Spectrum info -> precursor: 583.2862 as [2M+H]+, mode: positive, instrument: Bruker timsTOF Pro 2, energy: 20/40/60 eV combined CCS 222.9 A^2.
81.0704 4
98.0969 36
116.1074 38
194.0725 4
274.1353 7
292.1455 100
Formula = C15H18FN3O2
Fragments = 292.1455 C15H19FN3O2+, 274.1353 C15H17FN3O+, 194.0725 C9H9FN3O+, 116.1074 C6H14NO+, 98.0969 C6H12N+, 81.0704 C6H9+
Groups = alcohol; nitrile; urea; benzene ring; aryl fluoride
Name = 1-[(5-cyano-2-fluorophenyl)methyl]-3-(2-hydroxycyclohexyl)urea
Smiles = N#Cc1ccc(F)c(CNC(=O)NC2CCCCC2O)c1
